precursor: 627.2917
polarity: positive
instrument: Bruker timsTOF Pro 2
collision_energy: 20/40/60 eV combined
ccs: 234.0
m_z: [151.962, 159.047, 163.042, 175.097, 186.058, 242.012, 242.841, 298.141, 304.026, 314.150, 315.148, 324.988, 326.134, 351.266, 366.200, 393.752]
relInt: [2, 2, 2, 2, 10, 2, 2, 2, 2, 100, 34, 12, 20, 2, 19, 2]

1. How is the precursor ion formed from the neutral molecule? [2M+H]+
2. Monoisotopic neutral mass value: 313.1426
3. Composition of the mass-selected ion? C34H39N6O6+
4. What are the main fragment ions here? 314.150 C17H20N3O3+
5. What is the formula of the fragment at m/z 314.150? C17H20N3O3+
6. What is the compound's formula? C17H19N3O3
7. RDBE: 10
8. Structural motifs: amide, benzene ring, pyrrolidine
9. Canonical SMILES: C(=O)(c1nc(C)oc1-c1ccccc1)N1CC(C)C(C(N)=O)C1
10. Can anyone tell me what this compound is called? (3S,4S)-4-methyl-1-(2-methyl-5-phenyl-1,3-oxazole-4-carbonyl)pyrrolidine-3-carboxamide
